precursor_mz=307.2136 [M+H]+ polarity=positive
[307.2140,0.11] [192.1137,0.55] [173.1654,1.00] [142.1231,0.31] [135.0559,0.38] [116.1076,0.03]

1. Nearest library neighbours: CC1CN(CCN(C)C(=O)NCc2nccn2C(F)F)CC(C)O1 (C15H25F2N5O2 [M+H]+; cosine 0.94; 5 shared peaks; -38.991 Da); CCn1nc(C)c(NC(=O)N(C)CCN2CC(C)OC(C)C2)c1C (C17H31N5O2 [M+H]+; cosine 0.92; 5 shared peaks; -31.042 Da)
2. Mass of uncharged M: 306.2056
3. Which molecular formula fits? C16H26N4O2
4. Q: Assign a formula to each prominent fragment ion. 192.1137 C10H14N3O+; 173.1654 C9H21N2O+; 142.1231 C8H16NO+; 135.0559 C7H7N2O+
5. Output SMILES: c1nccc(NC(=O)N(C)CCN2CC(C)OC(C)C2)c1C
6. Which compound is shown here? 3-{2-[(2R,6S)-2,6-dimethylmorpholin-4-yl]ethyl}-3-methyl-1-(3-methylpyridin-4-yl)urea
7. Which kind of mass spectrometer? Bruker timsTOF Pro 2
8. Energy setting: 20 eV
9. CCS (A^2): 178.4
